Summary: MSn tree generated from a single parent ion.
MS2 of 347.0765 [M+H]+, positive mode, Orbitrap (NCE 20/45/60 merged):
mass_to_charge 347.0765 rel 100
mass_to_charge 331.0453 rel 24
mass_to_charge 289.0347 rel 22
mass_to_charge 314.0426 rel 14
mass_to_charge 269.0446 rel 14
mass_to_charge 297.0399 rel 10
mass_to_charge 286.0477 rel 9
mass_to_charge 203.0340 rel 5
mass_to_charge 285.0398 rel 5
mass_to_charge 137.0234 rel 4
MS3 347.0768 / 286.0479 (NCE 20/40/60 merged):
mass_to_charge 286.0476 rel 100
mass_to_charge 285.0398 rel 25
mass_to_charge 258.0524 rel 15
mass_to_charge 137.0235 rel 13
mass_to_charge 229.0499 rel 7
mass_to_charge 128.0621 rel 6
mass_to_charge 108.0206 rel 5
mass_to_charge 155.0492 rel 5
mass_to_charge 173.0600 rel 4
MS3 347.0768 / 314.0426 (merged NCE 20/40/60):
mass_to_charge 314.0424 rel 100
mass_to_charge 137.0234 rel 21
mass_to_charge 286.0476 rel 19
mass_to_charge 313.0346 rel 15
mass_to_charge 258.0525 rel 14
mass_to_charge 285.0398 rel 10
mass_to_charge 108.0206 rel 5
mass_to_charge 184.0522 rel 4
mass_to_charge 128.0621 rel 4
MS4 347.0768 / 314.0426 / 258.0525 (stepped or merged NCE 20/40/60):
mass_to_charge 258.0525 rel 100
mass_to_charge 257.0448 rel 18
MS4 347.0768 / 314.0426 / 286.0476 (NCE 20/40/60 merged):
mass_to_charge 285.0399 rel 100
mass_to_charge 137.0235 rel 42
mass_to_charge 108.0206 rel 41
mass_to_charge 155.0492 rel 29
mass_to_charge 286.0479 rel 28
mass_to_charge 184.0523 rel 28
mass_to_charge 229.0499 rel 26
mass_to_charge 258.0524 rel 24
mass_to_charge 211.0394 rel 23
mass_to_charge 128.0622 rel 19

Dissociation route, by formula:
C17H15O8+, minus C2H5O2 gives C15H10O6+
C17H15O8+, minus CH5O gives C16H10O7+, minus C2O2 gives C14H10O5+
C17H15O8+, minus CH5O gives C16H10O7+, minus CO gives C15H10O6+
1. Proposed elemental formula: C17H14O8
2. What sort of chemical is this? Phenylpropanoids and polyketides > Flavonoids > O-methylated flavonoids
3. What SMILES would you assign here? COc1c(O)cc2oc(-c3ccc(O)c(O)c3)c(OC)c(=O)c2c1O
4. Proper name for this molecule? Axillarin
